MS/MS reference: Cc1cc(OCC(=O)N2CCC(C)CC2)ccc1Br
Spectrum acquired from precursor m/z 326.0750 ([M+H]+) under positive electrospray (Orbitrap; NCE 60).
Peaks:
84.080 | 100 = C5H10N+ / 126.091 | 38 = C7H12NO+ / 98.096 | 21 = C6H12N+ / 71.073 | 14 = C4H9N+ / 112.112 | 12 = C7H14N+ /
56.049 | 12 = C3H6N+ / 100.112 | 11 = C6H14N+ / 70.065 | 9 = C4H8N+ / 113.083 | 9 = C6H11NO+ / 92.062 | 8 = C7H8+ /
198.975 | 8 = C8H8BrO+ / 57.057 | 6 = C3H7N+ / 85.052 | 5 = C4H7NO+ / 44.049 | 5 = C2H6N+ / 112.075 | 4 = C6H10NO+ /
120.057 | 4 = C8H8O+
